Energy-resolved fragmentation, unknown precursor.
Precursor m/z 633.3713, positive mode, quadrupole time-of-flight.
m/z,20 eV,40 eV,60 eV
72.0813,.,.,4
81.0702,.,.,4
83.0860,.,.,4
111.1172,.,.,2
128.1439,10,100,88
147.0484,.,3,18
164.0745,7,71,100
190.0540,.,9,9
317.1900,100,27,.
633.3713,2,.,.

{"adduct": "[2M+H]+", "fragments": "164.0745 C6H14NO2S+, 147.0484 C6H11O2S+, 128.1439 C8H18N+", "formula": "C15H28N2O3S", "smiles": "CC1CCC(NC(=O)NC2CC2CC(C)(C)C)CS1(=O)=O"}
